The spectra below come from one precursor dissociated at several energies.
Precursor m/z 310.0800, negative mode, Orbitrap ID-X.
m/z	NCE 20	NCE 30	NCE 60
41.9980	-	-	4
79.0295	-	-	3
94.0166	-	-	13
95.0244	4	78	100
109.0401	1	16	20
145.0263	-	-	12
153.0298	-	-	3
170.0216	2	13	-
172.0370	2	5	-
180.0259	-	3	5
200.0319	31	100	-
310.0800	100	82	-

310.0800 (C14H11F3N3O2-) is most intense at low collision energy but is overtaken by 95.0244 (C4H3N2O-) at high collision energy.
Which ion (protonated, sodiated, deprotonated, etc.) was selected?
[M-H]-
Anyone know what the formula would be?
C14H12F3N3O2
Which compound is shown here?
2-METHOXY-N-{[4-(TRIFLUOROMETHYL)PHENYL]METHYL}PYRIMIDINE-5-CARBOXAMIDE
What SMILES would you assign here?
COc1ncc(C(=O)NCc2ccc(C(F)(F)F)cc2)cn1
